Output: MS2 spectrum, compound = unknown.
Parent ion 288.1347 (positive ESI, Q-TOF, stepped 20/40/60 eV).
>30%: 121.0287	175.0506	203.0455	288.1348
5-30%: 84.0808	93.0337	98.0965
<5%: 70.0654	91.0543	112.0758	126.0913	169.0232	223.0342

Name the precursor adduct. [M+H]+. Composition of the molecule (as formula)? C15H17N3O3. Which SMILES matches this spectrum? O=C(COc1ccccc1-c1nnco1)N1CCCCC1.
